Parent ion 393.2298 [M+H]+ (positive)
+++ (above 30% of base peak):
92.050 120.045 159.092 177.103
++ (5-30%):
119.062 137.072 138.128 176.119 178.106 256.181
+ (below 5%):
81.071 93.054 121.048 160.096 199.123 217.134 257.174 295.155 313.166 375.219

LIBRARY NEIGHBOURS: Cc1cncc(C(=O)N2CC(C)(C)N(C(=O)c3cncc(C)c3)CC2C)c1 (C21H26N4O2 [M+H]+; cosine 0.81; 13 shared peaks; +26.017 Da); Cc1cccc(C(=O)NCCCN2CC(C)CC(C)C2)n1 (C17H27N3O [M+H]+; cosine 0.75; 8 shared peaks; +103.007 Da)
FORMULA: C23H28N4O2
PRECURSOR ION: C23H29N4O2+
RDBE: 12
SMILES: Cc1cccc(C(=O)N2CC3(CCCC3)N(C(=O)c3cccc(C)n3)CC2C)n1
INSTRUMENT: Bruker timsTOF Pro 2
COLLISION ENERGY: 40 eV
CCS: 186.5
